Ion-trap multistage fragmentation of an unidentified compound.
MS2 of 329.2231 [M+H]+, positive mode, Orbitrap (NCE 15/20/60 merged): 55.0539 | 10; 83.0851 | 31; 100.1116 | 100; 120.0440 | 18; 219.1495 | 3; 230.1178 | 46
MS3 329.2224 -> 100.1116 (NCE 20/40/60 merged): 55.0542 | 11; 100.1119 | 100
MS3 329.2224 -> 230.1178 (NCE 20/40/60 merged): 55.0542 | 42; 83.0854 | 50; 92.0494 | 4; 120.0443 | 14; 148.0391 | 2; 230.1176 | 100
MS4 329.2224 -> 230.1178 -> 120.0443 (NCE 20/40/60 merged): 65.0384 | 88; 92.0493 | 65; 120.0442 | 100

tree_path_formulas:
C20H29N2O2+ -(C14H15NO2)-> C6H14N+
C20H29N2O2+ -(C6H13N)-> C14H16NO2+ -(C7H10O)-> C7H6NO+
Identify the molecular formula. C20H28N2O2. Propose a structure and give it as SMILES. C1CCC(C(=O)Nc2ccccc2C(=O)N2CCC(C)CC2)CC1.
